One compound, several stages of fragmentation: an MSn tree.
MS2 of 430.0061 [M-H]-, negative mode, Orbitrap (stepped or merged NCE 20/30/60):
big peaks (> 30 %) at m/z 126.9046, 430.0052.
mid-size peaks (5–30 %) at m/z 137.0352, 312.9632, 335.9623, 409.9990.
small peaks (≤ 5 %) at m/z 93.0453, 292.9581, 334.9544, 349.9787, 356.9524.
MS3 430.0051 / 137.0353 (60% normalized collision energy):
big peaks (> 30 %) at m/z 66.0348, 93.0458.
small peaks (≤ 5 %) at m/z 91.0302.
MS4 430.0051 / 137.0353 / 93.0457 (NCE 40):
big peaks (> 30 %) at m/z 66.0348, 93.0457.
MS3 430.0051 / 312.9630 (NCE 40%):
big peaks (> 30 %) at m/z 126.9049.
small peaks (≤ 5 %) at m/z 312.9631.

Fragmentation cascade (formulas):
C15H14FIN3O3-, minus C4H7NO3 gives C11H7FIN2-
Identify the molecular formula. C15H15FIN3O3. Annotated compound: Pimasertib. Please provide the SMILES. O=C(NCC(O)CO)c1ccncc1Nc1ccc(I)cc1F.
